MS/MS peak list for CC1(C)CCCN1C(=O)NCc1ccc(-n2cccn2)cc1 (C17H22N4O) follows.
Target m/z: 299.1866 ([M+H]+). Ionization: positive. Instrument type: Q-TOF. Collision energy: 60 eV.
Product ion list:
157.077 : 1000 "C10H9N2+"
130.066 : 947
128.062 : 692
103.055 : 594
127.055 : 315
90.047 : 271 "C7H6+"
77.039 : 218 "C6H5+"
89.039 : 150 "C7H5+"
142.053 : 86 "C9H6N2+"
117.058 : 67 "C8H7N+"
145.077 : 63 "C9H9N2+"
